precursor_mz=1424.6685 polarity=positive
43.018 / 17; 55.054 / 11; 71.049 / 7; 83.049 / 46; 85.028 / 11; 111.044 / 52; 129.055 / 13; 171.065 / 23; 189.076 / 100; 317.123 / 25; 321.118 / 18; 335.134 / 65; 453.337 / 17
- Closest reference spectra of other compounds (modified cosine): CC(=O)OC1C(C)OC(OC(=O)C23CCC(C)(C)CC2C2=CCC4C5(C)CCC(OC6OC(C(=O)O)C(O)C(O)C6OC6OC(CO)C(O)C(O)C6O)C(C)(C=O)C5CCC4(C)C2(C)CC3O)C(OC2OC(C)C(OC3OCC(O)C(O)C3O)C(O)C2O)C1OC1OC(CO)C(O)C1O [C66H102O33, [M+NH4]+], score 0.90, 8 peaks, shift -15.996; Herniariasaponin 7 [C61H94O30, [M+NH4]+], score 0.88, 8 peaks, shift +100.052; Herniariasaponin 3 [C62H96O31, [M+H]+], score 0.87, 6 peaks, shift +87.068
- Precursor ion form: [M+NH4]+
- Determine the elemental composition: C66H102O32
- Major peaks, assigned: 189.076 C8H13O5+; 171.065 C8H11O4+; 83.049 C5H7O+
- Which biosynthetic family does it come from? Terpenoids > Triterpenoids
- What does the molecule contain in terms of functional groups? carboxylic acid; ester; aldehyde; alcohol; glycoside
- Deduced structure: CC(=O)OC1C(C)OC(OC(=O)C23CCC(C)(C)CC2C2=CCC4C5(C)CCC(OC6OC(C(=O)O)C(O)C(O)C6OC6OC(CO)C(O)C(O)C6O)C(C)(C=O)C5CCC4(C)C2(C)CC3)C(OC2OC(C)C(OC3OCC(O)C(O)C3O)C(O)C2O)C1OC1OC(CO)C(O)C1O
- From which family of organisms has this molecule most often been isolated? Caryophyllaceae
- Instrument: Orbitrap ID-X, MSn scans merged into one pseudo-MS2
- CE: stepped or merged NCE 15/20/40/60
